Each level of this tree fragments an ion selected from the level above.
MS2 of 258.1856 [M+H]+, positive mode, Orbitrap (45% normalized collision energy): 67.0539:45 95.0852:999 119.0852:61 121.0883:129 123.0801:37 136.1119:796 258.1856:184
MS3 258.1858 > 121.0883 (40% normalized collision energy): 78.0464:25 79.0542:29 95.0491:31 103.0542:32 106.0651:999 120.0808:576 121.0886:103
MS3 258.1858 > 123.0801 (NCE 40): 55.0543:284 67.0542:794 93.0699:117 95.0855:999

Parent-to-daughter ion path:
C17H24NO+ -(C9H13O)-> C8H11N+
C17H24NO+ -(C9H13N)-> C8H11O+
Composition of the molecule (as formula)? C17H23NO. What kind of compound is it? Lipids and lipid-like molecules > Prenol lipids > Monoterpenoids. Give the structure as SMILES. Cc1cc(C)c(NC(=O)C2CC3CCC2C3)c(C)c1.
